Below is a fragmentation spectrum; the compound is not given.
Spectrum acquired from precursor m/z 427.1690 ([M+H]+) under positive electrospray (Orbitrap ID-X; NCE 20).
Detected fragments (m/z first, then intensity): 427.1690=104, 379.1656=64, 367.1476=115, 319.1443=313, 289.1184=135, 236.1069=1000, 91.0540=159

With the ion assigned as [M+H]+, the free molecule has mass 427.1690 - 1.0073 = 426.1617.
We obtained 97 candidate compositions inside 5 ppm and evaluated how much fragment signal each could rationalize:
C15H28ClFN6O3S +0.3 ppm, 100%
C21H20F2N6O2 +0.3 ppm, 96%
C14H28FN6O4PS +0.7 ppm, 100%
C23H26N2O4S +0.9 ppm, 100%
C13H24F2N8O4S +1.9 ppm, 100%
Tied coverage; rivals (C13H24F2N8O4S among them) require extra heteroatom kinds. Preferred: C23H26N2O4S, +0.9 ppm, RDBE 12.
My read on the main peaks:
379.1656 C22H23N2O4+, loss of methanethiol (CH4S)
367.1476 C21H23N2O2S+, loss of C2H4O2
319.1443 C20H19N2O2+, loss of C3H8O2S
289.1184 C15H17N2O4+, loss of C8H10S
236.1069 C16H14NO+, loss of C7H13NO3S
91.0540 C7H7+, loss of C16H20N2O4S; benzyl/tropylium
Correct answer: C(CCSC)(NC(=O)Cn1ccc2cc(OCc3ccccc3)ccc21)C(=O)OC with formula C23H26N2O4S
Assign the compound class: Carboxylic acids and derivatives / Amino acids, peptides, and analogues
